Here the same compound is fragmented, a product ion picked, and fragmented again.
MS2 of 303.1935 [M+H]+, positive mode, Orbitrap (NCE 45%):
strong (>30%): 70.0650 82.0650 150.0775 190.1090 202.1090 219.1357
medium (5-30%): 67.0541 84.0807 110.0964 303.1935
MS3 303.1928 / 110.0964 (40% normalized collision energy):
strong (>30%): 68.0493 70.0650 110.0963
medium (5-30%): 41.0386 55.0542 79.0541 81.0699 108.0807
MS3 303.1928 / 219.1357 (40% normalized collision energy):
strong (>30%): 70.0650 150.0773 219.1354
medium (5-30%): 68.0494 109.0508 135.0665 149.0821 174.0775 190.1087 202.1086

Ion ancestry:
C15H23N6O+, minus C8H11N5O gives C7H12N+
C15H23N6O+, minus C5H8O gives C10H15N6+
Elemental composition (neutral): C15H22N6O
Identify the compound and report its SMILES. Cc1nnc2c(NC3CCN(C4CCOCC4)C3)nccn12
